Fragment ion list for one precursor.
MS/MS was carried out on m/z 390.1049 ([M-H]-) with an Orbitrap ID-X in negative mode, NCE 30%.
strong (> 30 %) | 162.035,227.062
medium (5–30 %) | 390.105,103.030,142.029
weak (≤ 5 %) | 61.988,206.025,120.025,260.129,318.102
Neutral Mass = 391.1132
Precursor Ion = C22H14F2N3O2-
Fragments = 142.029 C9H4NO-, 103.030 C6H3N2-
Formula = C22H15F2N3O2
Rdbe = 16
Groups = amide, benzene ring, pyridine, aryl fluoride
Smiles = O=C(NC(c1cccc(F)c1)c1ccccn1)c1cc(=O)[nH]c2ccc(F)cc12
